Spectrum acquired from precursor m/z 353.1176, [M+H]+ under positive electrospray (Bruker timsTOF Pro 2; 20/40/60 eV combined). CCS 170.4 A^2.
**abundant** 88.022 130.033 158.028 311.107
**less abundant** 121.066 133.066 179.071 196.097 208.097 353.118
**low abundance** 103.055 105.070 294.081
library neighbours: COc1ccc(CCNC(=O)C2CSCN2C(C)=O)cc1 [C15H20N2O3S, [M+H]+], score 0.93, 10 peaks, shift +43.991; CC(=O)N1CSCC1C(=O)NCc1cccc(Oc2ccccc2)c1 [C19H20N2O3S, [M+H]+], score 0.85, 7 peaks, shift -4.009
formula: C16H20N2O5S
fragments: 311.107 C14H19N2O4S+; 208.097 C11H14NO3+; 179.071 C10H11O3+; 158.028 C6H8NO2S+; 133.066 C9H9O+; 130.033 C5H8NOS+; 121.066 C8H9O+; 88.022 C3H6NS+
smiles: C(C)(=O)N1CSCC1C(=O)NCCc1ccc(OCC(=O)O)cc1
